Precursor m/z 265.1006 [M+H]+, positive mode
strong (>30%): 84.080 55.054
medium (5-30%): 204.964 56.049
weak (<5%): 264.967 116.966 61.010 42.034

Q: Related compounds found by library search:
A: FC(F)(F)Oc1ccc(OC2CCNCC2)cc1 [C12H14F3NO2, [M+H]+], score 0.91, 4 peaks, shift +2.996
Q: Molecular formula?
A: C13H16N2O2S
Q: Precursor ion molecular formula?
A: C13H17N2O2S+
Q: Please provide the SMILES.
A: COc1ccc2nc(OC3CCNCC3)sc2c1
Q: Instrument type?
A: Orbitrap ID-X
Q: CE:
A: stepped or merged NCE 15/20/60
